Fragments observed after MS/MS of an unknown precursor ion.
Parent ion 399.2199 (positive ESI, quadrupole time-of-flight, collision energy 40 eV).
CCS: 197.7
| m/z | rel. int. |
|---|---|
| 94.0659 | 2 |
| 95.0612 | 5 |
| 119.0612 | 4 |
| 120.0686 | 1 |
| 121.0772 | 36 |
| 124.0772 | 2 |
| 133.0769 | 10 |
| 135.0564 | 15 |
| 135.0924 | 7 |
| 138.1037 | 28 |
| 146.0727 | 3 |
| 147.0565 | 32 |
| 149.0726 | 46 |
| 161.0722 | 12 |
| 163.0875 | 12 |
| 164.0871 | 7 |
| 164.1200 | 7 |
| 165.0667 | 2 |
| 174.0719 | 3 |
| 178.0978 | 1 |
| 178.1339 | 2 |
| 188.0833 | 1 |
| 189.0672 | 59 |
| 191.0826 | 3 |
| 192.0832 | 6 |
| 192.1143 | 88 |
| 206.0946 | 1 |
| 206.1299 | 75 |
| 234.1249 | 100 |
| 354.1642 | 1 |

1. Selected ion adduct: [M+H]+
2. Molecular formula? C22H27FN4O2
3. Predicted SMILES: CCN1C(=O)CCC(C(=O)N2CCc3cc(F)cc(C)c3C2)C1c1cnn(C)c1
